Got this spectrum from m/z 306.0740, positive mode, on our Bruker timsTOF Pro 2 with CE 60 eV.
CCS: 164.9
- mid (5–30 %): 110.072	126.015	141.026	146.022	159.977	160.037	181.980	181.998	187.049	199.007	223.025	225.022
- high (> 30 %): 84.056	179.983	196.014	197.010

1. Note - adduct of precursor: [M+H]+
2. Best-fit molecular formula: C11H11ClF3N5
3. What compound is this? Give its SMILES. CC(Nc1ncc(C(F)(F)F)cc1Cl)c1nncn1C
